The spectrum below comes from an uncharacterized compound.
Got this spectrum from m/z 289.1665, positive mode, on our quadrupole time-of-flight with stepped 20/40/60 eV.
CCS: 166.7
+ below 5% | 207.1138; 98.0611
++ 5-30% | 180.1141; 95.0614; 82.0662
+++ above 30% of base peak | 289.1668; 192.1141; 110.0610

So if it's [M+H]+, the molecule itself is 289.1665 - 1.0073 = 288.1592 Da.
Mass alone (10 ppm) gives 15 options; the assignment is C15H20N4O2, error +2.1 ppm, RDBE 8.
Explaining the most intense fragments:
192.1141 C10H14N3O+, loss of C5H7NO
180.1141 C9H14N3O+, loss of C6H7NO
110.0610 C6H8NO+, loss of C9H13N3O
95.0614 C5H7N2+, loss of C10H14N2O2
82.0662 C5H8N+, loss of C10H13N3O2
Likely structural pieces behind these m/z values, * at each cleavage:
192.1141 *CN1CCC(c2nc(C3CC3)no2)C1
180.1141 *N1CCC(c2nc(C3CC3)no2)C1
110.0610 *Cc1nc(C)c(C)o1
82.0662 *CN1CCC(*)C1
Everything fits Cc1nc(CN2CCC(c3nc(C4CC4)no3)C2)oc1C, a C15H20N4O2 molecule.
